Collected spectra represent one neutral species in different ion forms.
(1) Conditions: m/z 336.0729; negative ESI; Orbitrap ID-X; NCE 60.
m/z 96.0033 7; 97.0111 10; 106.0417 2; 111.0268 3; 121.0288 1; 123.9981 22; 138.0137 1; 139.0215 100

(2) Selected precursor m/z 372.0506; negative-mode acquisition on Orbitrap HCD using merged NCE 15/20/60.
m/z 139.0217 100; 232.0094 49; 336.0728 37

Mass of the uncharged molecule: 337.0802 from 336.0729 as [M-H]-; 337.0812 from 372.0506 as [M+Cl]-.
{"formula": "C16H19NO3S2", "fragments": "from the [M+Cl]- precursor, 336.0728 C16H18NO3S2-, 139.0217 C7H7OS-", "smiles": "CC(=O)c1ccc(CCNS(=O)(=O)CCc2ccccc2)s1"}
